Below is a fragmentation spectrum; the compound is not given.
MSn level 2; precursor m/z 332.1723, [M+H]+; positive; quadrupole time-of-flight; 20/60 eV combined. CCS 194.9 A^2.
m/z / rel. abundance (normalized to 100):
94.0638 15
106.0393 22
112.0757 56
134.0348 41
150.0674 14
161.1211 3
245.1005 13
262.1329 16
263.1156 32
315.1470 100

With [M+H]+ as the ion type, we get M = 332.1723 - 1.0073 = 331.1650.
A 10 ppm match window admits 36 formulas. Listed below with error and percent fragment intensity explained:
C16H21N5O3 +1.8 ppm, 100%
C11H22ClN9O +4.3 ppm, 87%
C10H22N9O2P +4.9 ppm, 100%
C14H18FN9 -5.7 ppm, 91%
C11H19F2N9O -9.2 ppm, 86%
Tie-break: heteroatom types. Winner C16H21N5O3 (+1.8 ppm, RDBE 9); runner-up C10H22N9O2P needs more element kinds.
So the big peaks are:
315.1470 C16H19N4O3+, loss of ammonia (H3N)
134.0348 C6H4N3O+, loss of C10H18N2O2
112.0757 C6H10NO+, loss of C10H12N4O2
106.0393 C5H4N3+, loss of C11H18N2O3
94.0638 C6H8N+, loss of C10H14N4O3
Pretty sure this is 5-{5-[1-(2-methylpropanoyl)piperidin-4-yl]-1,2,4-oxadiazol-3-yl}-1H-pyrrole-3-carboxamide, C16H21N5O3, SMILES CC(C)C(=O)N1CCC(c2nc(-c3cc(C(N)=O)c[nH]3)no2)CC1.
